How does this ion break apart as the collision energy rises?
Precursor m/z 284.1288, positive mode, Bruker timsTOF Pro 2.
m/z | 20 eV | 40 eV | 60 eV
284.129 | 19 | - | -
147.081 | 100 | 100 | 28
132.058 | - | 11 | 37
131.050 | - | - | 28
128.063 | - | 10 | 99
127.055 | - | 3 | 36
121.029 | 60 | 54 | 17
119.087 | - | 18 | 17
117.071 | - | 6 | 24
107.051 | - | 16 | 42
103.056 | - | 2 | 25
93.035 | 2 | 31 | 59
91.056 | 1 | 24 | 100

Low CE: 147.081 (C10H11O+) most intense. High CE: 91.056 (C7H7+) most intense.
adduct	[M+H]+
fragments	147.081 C10H11O+; 132.058 C9H8O+; 131.050 C9H7O+; 128.063 C10H8+; 127.055 C10H7+; 121.029 C7H5O2+; 119.087 C9H11+; 117.071 C9H9+
formula	C17H17NO3
smiles	O=C(NCCc1ccc2c(c1)CCO2)c1cccc(O)c1
